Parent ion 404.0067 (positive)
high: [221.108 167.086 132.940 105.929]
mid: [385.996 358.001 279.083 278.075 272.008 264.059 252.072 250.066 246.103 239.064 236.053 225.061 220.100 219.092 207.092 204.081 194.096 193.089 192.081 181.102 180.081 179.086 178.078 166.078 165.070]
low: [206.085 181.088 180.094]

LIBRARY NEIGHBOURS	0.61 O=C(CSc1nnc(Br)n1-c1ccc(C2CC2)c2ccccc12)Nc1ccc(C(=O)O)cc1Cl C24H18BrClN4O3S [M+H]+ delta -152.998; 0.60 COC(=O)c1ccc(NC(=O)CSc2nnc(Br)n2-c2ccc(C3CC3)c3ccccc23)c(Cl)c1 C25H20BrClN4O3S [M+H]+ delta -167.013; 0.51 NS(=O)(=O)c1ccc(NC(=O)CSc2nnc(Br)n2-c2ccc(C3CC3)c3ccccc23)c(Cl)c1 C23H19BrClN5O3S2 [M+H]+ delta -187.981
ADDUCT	[M+H]+
NEUTRAL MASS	402.9990
FORMULA	C17H14BrN3O2S
FRAGMENTS	358.001 C16H13BrN3S+, 279.083 C16H13N3S+, 278.075 C16H12N3S+, 264.059 C15H10N3S+, 219.092 C15H11N2+, 167.086 C13H11+, 166.078 C13H10+, 165.070 C13H9+
SMILES	O=C(O)CSc1nnc(Br)n1-c1ccc(C2CC2)c2ccccc12
NAME	Lesinurad
INSTRUMENT	Orbitrap ID-X
COLLISION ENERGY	NCE 45%
